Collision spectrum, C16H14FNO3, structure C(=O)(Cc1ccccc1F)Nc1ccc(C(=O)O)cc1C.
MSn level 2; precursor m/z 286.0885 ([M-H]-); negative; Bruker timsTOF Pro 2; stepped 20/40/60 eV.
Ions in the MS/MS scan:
> 30 % | 109.0462 [C7H6F-] 132.0458 [C8H6NO-] 176.0347 [C9H6NO3-] 222.0923 [C15H12NO-] 266.0826 [C16H12NO3-]
5–30 % | 180.0815 286.0885 [C16H13FNO3-]
≤ 5 % | 131.0373 [C8H5NO-] 150.0549 [C8H8NO2-]
